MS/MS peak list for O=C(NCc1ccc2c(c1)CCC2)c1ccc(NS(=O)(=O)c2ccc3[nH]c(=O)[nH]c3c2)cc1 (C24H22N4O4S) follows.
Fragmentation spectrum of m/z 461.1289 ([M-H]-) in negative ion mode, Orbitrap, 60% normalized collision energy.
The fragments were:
92.050 19 C6H6N-
132.033 100 C7H4N2O-
133.040 27 C7H5N2O-
135.056 9 C7H7N2O-
148.028 42
223.075 10
224.083 9
265.135 17 C17H17N2O-
